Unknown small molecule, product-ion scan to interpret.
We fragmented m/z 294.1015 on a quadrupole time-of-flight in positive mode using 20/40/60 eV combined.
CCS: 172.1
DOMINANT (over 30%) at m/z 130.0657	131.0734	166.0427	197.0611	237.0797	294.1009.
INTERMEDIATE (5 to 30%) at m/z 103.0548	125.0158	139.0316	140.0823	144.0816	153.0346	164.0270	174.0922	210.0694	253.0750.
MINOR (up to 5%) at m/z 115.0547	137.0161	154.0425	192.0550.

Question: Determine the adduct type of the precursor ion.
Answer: [M+H]+
Question: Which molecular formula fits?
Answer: C14H16ClN3O2
Question: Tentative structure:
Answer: Cc1nonc1CN1CCOC(c2ccc(Cl)cc2)C1
